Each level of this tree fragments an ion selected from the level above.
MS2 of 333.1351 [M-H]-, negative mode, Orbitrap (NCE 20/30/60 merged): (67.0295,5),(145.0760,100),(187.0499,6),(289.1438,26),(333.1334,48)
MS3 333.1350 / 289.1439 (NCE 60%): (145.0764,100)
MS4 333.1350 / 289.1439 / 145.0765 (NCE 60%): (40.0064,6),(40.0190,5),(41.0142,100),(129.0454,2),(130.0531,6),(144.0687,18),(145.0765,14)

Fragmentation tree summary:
C19H17N4O2-, minus CO2 gives C18H17N4-
FORMULA	C19H18N4O2
SMILES	Cc1cc(C)cc(Nc2nccc(Nc3ccc(C(=O)O)cc3)n2)c1
